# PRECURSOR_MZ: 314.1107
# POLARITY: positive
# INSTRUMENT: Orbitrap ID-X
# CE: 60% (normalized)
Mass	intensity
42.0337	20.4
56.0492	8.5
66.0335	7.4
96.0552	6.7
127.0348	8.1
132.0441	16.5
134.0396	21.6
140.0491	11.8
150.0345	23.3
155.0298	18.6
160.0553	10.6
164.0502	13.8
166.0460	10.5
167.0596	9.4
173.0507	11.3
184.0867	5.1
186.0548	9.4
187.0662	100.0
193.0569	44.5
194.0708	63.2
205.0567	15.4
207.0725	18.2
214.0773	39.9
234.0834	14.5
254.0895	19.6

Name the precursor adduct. [M+H]+
Neutral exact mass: 313.1038
Identify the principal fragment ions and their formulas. 254.0895 C12H11F3N3+, 234.0834 C12H10F2N3+, 194.0708 C12H8N3+, 166.0460 C9H6F2N+, 155.0298 C8H5F2O+, 132.0441 C8H6NO+, 127.0348 C7H5F2+, 42.0337 C2H4N+
Anyone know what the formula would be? C14H14F3N3O2
Can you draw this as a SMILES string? COC(C(=O)Nc1cnn(C)c1)c1ccccc1C(F)(F)F
